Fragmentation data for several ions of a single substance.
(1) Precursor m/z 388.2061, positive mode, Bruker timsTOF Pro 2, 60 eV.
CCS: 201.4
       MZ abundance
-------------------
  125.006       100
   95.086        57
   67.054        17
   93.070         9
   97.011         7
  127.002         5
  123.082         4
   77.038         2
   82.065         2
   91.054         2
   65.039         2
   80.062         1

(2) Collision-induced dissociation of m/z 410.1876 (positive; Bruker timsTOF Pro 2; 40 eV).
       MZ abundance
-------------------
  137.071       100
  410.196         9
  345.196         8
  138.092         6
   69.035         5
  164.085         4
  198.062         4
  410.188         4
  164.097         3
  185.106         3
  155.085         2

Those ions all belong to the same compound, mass 387.1988 from 388.2061 as [M+H]+; 387.1984 from 410.1876 as [M+Na]+.
Which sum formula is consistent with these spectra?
C21H29N3O2S
Main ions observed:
from the [M+H]+ precursor, 125.006 C6H5OS+; 97.011 C5H5S+; 95.086 C7H11+; 93.070 C7H9+; 67.054 C5H7+
Please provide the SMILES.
C1CN(C2CN(C(=O)C34CCCCC3C4)C2)CCN1C(=O)c1ccc(C)s1
